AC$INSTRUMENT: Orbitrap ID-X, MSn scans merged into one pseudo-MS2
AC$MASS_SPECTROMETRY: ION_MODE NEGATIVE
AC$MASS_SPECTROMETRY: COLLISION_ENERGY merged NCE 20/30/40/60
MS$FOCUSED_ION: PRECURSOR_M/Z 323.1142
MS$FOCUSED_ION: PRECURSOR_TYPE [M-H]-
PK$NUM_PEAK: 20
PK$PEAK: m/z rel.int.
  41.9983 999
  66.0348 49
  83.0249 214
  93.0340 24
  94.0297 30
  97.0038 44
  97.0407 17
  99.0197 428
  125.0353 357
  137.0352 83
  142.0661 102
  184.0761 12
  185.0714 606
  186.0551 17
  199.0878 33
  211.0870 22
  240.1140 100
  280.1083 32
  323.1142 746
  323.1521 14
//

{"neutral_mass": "324.1222", "precursor_ion": "C17H15N4O3-", "fragments": "185.0714 C11H9N2O-, 99.0197 C3H3N2O2-, 41.9983 CNO-", "formula": "C17H16N4O3", "smiles": "O=C(c1ccc(-n2cccc2)cc1)N1CC(N2C(=O)CNC2=O)C1"}
